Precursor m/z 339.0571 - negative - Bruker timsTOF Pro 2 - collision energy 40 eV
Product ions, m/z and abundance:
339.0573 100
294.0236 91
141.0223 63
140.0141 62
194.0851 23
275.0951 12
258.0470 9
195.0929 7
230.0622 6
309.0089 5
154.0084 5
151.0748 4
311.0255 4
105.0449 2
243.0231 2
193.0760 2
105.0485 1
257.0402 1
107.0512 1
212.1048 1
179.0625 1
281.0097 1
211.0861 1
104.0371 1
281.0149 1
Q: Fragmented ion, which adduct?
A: [M-H]-
Q: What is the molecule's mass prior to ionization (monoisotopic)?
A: 340.0648
Q: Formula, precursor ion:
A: C15H16ClN2O3S-
Q: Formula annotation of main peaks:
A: 311.0255 C13H12ClN2O3S-; 309.0089 C13H10ClN2O3S-; 294.0236 C13H11ClN2O2S-; 258.0470 C13H10N2O2S-; 141.0223 C6H6ClN2-
Q: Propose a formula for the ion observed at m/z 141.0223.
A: C6H6ClN2-
Q: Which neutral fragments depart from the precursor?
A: C2H4 (ethylene) to 311.0255
Q: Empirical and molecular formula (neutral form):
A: C15H17ClN2O3S
Q: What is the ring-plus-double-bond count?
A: 8
Q: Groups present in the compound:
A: aniline nitrogen, sulfonamide, benzene ring, pyridine, aryl chloride
Q: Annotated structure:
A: c1(NS(=O)(=O)c2cccc(COCC)c2)ccnc(C)c1Cl
